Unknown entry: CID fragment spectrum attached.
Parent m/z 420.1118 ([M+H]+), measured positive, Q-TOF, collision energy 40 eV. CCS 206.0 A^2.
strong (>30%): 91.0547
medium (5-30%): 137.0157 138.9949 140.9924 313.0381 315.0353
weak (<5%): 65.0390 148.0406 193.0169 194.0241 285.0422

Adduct [M+H]+ -> M = 420.1118 - 1.0073 = 419.1045 Da
Exam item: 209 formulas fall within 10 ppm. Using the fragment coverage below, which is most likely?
C13H21N7O5S2 -0.1 ppm, 100%
C10H17ClF3N9O4 +0.3 ppm, 100%
C19H19FN3O5P -0.3 ppm, 100%
C20H19ClFN3O4 -0.7 ppm, 100%
C23H18ClN3O3 +2.0 ppm, 100%
Although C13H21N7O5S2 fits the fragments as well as C23H18ClN3O3 does, the formula is C23H18ClN3O3 (+2.0 ppm, RDBE 16).
Fragments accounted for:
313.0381 C16H10ClN2O3+, loss of C7H9N
193.0169 C9H6ClN2O+, loss of C14H13NO2
91.0547 C7H7+, loss of C16H12ClN3O3; benzyl/tropylium
Likely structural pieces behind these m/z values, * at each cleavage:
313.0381 *C(=O)c1cccc(OCc2nnc(-c3ccc(Cl)cc3)o2)c1
193.0169 *Cc1nnc(-c2ccc(Cl)cc2)o1
91.0547 *Cc1ccccc1
Pretty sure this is N-benzyl-3-{[5-(4-chlorophenyl)-1,3,4-oxadiazol-2-yl]methoxy}benzamide, C23H18ClN3O3, SMILES O=C(NCc1ccccc1)c1cccc(OCc2nnc(-c3ccc(Cl)cc3)o2)c1.
